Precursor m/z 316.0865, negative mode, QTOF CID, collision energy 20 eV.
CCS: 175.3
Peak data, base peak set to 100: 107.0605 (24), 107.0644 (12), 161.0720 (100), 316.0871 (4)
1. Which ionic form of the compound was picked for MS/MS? [M-H]-
2. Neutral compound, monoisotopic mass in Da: 317.0931
3. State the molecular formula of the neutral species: C16H16ClN3O2
4. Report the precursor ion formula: C16H15ClN3O2-
5. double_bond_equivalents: 10
6. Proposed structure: Cc1ccc(NC(=O)CCNC(=O)c2ccccc2Cl)nc1
